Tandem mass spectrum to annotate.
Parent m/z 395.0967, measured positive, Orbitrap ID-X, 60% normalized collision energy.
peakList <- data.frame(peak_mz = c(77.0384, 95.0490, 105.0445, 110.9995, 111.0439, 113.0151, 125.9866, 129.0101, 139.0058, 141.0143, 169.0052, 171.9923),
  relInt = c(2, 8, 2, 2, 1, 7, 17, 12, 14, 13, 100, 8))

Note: [M+H]+ assumed; M = 395.0967 - 1.0073 = 394.0894 Da.
Elemental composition C19H17ClF2N2O3 (-0.4 ppm, RDBE 11), picked from 100 formulas within 5 ppm.
Assigned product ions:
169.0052 C8H6ClO2+, loss of C11H12F2N2O
141.0143 C7H3F2O+, loss of C12H15ClN2O2
129.0101 C6H6ClO+, loss of C13H12F2N2O2
125.9866 C6H3ClO+, loss of C13H15F2N2O2
113.0151 C6H6Cl+, loss of C13H12F2N2O3
Cleaved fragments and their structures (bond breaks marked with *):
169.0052 *C(=O)c1cc(Cl)ccc1OC
141.0143 *C(=O)c1ccc(F)cc1F
129.0101 *Oc1ccc(Cl)cc1*
125.9866 *Oc1ccc(Cl)cc1*
The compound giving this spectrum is 1-(5-chloro-2-methoxybenzoyl)-4-(2,4-difluorobenzoyl)piperazine, C19H17ClF2N2O3, SMILES C1CN(C(=O)c2ccc(F)cc2F)CCN1C(=O)c1cc(Cl)ccc1OC.
